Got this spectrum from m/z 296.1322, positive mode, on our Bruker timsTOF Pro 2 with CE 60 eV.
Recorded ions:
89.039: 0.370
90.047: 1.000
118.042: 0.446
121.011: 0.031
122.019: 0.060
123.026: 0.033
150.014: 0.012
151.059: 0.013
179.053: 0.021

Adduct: [M+H]+
Formula: C15H21NO3S
Smiles: CCSCc1ccc(C(=O)NCC(C)(C)C(=O)O)cc1
Name: 3-({4-[(ethylsulfanyl)methyl]phenyl}formamido)-2,2-dimethylpropanoic acid
